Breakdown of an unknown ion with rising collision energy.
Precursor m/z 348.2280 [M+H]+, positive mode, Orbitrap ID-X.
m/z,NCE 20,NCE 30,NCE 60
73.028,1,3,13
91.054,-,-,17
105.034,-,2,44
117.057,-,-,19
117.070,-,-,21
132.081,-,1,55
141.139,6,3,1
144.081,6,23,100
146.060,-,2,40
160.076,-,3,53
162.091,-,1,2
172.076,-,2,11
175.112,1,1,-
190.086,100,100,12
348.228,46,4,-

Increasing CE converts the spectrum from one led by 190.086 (C11H12NO2+) to one led by 144.081 (C10H10N+).
formula: C19H29N3O3
smiles: c1ccc(C(=O)N2CCN(CC(C)(C)O)CC2)c(N2CCOCC2)c1
